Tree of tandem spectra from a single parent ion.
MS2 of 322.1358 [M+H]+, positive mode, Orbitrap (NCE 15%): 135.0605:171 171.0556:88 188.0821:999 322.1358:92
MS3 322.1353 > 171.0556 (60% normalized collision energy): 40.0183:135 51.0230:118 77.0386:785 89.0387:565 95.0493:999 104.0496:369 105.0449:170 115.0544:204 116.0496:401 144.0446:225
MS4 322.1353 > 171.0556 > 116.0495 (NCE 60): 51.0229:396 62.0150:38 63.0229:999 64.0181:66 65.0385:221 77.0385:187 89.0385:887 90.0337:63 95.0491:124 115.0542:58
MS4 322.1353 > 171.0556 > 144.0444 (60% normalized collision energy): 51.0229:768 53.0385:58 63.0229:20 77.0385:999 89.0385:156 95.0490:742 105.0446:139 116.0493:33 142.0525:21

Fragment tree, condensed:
C19H17FN3O+ -(C9H10FN)-> C10H7N2O+ -(C2HNO)-> C8H6N+
C19H17FN3O+ -(C9H10FN)-> C10H7N2O+ -(CHN)-> C9H6NO+
Formula	C19H16FN3O
Smiles	O=C(NC1CCc2ccc(F)cc21)c1cn[nH]c1-c1ccccc1
